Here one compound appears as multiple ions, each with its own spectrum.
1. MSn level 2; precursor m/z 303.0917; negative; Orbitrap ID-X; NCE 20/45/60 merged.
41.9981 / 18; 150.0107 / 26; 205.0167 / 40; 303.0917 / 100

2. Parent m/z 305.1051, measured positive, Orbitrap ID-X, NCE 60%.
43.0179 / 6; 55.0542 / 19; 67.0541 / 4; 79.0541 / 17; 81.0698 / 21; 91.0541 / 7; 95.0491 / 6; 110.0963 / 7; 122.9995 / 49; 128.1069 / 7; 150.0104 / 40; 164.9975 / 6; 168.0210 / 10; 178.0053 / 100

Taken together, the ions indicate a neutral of 304.0990 from 303.0917 as [M-H]-; 304.0978 from 305.1051 as [M+H]+.
- What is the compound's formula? C16H17ClN2O2
- Major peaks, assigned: from the [M+H]+ precursor, 178.0053 C9H5ClNO+; 150.0104 C8H5ClN+; 81.0698 C6H9+; 79.0541 C6H7+; 55.0542 C4H7+
- Structure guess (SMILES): O=C(c1cc2ccc(Cl)cc2[nH]1)N1CC(C2CCOC2)C1
